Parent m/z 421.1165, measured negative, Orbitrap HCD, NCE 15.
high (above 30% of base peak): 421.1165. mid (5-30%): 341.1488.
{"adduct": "[M+Cl]-", "neutral_mass": "386.1478", "precursor_ion": "C20H22ClN2O6-", "formula": "C20H22N2O6", "rdbe": "11", "smiles": "COc1cc(N2CC(CNC(=O)c3ccccc3)OC2=O)cc(OC)c1OC"}
